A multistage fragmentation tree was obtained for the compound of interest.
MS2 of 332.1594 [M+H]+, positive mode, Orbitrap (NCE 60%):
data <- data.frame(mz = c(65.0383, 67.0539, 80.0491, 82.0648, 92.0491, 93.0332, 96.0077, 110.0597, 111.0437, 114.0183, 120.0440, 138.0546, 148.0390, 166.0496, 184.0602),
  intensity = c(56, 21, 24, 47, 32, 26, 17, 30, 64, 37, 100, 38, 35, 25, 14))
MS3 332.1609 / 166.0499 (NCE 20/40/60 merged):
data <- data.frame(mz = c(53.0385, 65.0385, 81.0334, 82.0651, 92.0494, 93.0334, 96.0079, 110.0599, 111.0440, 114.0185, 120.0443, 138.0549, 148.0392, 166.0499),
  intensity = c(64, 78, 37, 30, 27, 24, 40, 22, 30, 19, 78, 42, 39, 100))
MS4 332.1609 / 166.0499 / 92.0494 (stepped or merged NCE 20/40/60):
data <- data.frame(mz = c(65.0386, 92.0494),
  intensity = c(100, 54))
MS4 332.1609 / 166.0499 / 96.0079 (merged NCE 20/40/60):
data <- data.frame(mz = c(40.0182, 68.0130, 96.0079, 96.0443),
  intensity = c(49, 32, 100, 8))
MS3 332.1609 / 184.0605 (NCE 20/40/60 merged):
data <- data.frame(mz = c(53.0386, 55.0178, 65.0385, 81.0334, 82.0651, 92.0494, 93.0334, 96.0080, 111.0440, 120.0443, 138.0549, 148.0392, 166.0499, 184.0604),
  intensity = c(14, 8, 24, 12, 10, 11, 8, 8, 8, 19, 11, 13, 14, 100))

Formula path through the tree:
C17H22N3O4+, minus C9H14N2O gives C8H8NO3+, minus C2H2O3 gives C6H6N+
C17H22N3O4+, minus C9H14N2O gives C8H8NO3+, minus C4H6O gives C4H2NO2+
From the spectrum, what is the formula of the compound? C17H21N3O4. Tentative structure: CC(C)Oc1cc(CNC(=O)c2ncoc2C2CCCO2)ccn1. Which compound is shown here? 5-(oxolan-2-yl)-N-{[2-(propan-2-yloxy)pyridin-4-yl]methyl}-1,3-oxazole-4-carboxamide.
